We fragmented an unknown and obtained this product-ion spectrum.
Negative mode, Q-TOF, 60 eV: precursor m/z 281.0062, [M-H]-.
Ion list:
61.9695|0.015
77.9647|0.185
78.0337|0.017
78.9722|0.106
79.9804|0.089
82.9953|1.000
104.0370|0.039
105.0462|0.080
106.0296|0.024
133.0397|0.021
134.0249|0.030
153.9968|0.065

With [M-H]- as the ion type, we get M = 281.0062 + 1.0073 = 282.0135.
Formula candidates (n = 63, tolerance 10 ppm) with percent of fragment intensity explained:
C11H10N2O3S2 +0.7 ppm, 100%
C8H11FN2O4S2 -3.4 ppm, 100%
C6H5F3N6O2S -4.3 ppm, 100%
Tie-break: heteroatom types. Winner C11H10N2O3S2 (+0.7 ppm, RDBE 8); runner-up C8H11FN2O4S2 needs more element kinds.
Working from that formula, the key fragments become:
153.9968 C6H4NO2S-, loss of C5H5NOS
82.9953 C4H3S-, loss of C7H6N2O3S
79.9804 H2NO2S-, loss of C11H7NOS
78.9722 HNO2S-, loss of C11H8NOS
77.9647 NO2S-, loss of C11H9NOS
Substructure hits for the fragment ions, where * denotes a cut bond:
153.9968 *c1ccc(S(N)(=O)=O)cc1
82.9953 *c1cccs1
79.9804 *S(N)(=O)=O
78.9722 *S(N)(=O)=O
Candidate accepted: NS(=O)(=O)c1ccc(NC(=O)c2cccs2)cc1, C11H10N2O3S2.
